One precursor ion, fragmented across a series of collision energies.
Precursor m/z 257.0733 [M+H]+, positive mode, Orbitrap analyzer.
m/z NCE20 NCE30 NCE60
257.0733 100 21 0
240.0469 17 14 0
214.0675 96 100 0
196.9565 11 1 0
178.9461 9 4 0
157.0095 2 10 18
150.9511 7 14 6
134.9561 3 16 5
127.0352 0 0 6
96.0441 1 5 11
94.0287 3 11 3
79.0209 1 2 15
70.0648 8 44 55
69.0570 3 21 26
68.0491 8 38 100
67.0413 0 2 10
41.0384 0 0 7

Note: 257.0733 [C11H11F2N2O3+] is the top peak at low CE, replaced by 68.0491 [C4H6N+] once the energy is high.
Q: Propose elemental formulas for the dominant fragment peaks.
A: 240.0469 C11H8F2NO3+, 214.0675 C10H10F2NO2+, 157.0095 C7H3F2O2+, 96.0441 C5H6NO+, 94.0287 C5H4NO+, 70.0648 C4H8N+, 69.0570 C4H7N+, 68.0491 C4H6N+
Q: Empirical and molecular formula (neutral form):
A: C11H10F2N2O3
Q: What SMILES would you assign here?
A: NC(=O)N1CC2Oc3c(F)ccc(F)c3OC2C1
